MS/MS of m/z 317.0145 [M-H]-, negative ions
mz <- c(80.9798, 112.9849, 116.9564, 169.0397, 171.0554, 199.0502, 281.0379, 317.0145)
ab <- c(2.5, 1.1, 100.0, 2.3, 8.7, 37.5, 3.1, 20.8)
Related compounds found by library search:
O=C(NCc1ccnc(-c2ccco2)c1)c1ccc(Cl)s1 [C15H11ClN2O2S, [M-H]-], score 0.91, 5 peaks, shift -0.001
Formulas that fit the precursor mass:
C13H13ClFO4P (-2.0 ppm), C11HF3N8O (-2.4 ppm), C8H16ClN2O5PS (+3.7 ppm), C15H11ClN2O2S (-3.8 ppm); 42 CHNOPSFCl formulas within 5 ppm
What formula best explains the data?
C15H11ClN2O2S
Candidate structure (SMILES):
c1cc(Cl)sc1C(=O)NCc1cncc(-c2ccoc2)c1
Instrument:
Orbitrap ID-X
Collision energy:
20% (normalized)
